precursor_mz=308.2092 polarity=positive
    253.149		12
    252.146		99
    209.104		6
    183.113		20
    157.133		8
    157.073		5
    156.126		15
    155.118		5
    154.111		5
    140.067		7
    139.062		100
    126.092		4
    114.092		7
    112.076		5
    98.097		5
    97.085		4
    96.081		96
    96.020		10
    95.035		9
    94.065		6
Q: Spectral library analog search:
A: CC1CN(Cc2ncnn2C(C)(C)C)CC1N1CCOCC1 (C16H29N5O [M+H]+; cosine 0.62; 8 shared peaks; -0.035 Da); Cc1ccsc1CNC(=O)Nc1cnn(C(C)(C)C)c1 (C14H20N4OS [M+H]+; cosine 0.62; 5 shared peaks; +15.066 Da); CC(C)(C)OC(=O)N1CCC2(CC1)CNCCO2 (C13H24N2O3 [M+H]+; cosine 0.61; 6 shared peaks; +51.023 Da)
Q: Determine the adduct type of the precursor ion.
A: [M+H]+
Q: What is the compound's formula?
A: C15H25N5O2
Q: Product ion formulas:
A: 252.146 C11H18N5O2+, 183.113 C9H15N2O2+, 157.133 C8H17N2O+, 139.062 C5H7N4O+, 114.092 C6H12NO+, 96.081 C6H10N+, 96.020 C3H2N3O+, 95.035 C3H3N4+
Q: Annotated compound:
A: 1-tert-butyl-3-{6-methyl-octahydro-2H-pyrido[4,3-b][1,4]oxazine-4-carbonyl}-1H-1,2,4-triazole
Q: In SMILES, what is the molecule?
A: CN1CCC2OCCN(C(=O)c3ncn(C(C)(C)C)n3)C2C1
Q: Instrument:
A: Bruker timsTOF Pro 2
Q: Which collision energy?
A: 40 eV
